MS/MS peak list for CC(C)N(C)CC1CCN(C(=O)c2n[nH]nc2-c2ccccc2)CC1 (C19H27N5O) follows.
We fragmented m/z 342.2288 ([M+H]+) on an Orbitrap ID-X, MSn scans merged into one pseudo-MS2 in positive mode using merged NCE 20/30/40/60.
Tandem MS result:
INTENSE (above 30% of base peak): 96.0807 98.0963 172.0505 241.1337 269.1400 342.2289
MODERATE (5-30%): 79.0540 86.0962 89.0383 103.0540 104.0493 116.0492 118.0649 146.0600 172.0758
